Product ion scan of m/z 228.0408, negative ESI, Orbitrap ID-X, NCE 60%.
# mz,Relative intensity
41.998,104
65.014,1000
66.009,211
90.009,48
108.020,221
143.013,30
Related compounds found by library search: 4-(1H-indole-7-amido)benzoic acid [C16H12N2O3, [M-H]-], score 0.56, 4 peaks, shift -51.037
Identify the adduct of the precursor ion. [M-H]-
Chemical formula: C6H8ClN7O
Does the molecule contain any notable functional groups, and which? guanidine; aryl chloride
Title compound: Amiloride
Structure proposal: NC(N)=NC(=O)c1nc(Cl)c(N)nc1N
